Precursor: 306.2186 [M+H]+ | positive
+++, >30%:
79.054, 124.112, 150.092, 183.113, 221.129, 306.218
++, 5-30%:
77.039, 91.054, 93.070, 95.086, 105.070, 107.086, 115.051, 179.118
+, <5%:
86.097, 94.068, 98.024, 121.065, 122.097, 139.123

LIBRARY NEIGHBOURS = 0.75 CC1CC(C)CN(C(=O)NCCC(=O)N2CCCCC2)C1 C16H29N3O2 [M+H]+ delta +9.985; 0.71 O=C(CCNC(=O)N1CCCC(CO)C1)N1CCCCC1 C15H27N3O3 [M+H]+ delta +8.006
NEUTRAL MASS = 305.2103
FORMULA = C17H27N3O2
FRAGMENTS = 221.129 C12H17N2O2+; 183.113 C9H15N2O2+; 150.092 C9H12NO+; 124.112 C8H14N+; 79.054 C6H7+
SMILES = O=C(CCNC(=O)N1CC2CC=CCC2C1)NC1CCCC1
INSTRUMENT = Bruker timsTOF Pro 2
COLLISION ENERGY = 20/40/60 eV combined
CCS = 183.1
